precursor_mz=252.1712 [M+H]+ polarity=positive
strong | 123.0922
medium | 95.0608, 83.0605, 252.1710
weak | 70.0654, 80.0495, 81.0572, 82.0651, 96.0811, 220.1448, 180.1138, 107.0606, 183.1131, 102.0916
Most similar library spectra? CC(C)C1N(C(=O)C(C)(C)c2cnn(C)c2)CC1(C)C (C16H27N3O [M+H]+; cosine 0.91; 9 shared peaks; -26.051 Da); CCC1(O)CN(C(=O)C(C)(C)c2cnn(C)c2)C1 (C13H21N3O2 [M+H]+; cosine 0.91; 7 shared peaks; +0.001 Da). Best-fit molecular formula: C13H21N3O2. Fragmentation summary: 123.0922 C7H11N2+, 83.0605 C4H7N2+, 70.0654 C4H8N+. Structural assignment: COCC1CCN1C(=O)C(C)(C)c1cnn(C)c1. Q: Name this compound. 1-[2-(methoxymethyl)azetidin-1-yl]-2-methyl-2-(1-methyl-1H-pyrazol-4-yl)propan-1-one. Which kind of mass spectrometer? Bruker timsTOF Pro 2. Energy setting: stepped 20/40/60 eV. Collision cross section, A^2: 156.6.
